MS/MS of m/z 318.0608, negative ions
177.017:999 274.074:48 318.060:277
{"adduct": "[M-H]-", "formula": "C16H14FNO3S", "fragments": "177.017 C10H6FS-", "rdbe": "10", "groups": "carboxylic acid, amide, benzene ring, pyrrolidine, thiophene, aryl fluoride", "smiles": "O=C(O)C1CCN(C(=O)c2ccc(-c3ccc(F)cc3)s2)C1", "instrument": "Bruker timsTOF Pro 2", "collision_energy": "20/40/60 eV combined", "ccs": "190.3"}
